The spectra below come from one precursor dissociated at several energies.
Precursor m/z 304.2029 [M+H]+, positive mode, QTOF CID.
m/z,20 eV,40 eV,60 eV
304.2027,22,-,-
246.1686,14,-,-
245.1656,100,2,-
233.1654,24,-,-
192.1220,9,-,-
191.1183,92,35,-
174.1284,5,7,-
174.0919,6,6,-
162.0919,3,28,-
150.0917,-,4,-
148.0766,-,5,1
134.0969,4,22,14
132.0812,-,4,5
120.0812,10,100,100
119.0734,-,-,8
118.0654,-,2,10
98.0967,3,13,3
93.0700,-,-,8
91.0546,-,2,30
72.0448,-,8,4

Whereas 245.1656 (C15H21N2O+) is the most intense fragment under gentle conditions, 120.0812 (C8H10N+) prevails under harsh ones.
1. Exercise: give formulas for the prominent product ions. 245.1656 C15H21N2O+, 233.1654 C14H21N2O+, 191.1183 C11H15N2O+, 162.0919 C10H12NO+, 134.0969 C9H12N+, 120.0812 C8H10N+, 98.0967 C6H12N+, 91.0546 C7H7+
2. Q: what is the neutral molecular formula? C17H25N3O2
3. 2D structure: Cc1cccc(N(CCC(N)=O)CC(=O)N(C)CC2CC2)c1
